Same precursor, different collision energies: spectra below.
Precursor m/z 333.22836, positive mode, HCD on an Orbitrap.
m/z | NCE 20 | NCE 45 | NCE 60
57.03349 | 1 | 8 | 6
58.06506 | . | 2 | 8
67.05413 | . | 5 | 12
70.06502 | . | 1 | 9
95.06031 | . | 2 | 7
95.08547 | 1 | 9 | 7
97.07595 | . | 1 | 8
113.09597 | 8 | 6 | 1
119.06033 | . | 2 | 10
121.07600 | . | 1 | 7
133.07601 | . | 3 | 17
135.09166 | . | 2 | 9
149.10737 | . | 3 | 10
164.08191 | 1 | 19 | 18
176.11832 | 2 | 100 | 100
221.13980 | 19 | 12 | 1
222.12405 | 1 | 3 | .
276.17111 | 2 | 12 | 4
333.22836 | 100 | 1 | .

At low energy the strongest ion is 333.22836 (C18H29N4O2+), but at high energy 176.11832 (C10H14N3+) outgrows it.
1. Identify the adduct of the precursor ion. [M+H]+
2. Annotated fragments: 276.17111 C15H22N3O2+, 221.13980 C11H17N4O+, 176.11832 C10H14N3+, 164.08191 C8H10N3O+, 149.10737 C9H13N2+, 133.07601 C8H9N2+, 67.05413 C5H7+
3. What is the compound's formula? C18H28N4O2
4. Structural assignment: CN1CCN(c2cccc(C(=O)NCC3(C)CCCCO3)n2)CC1
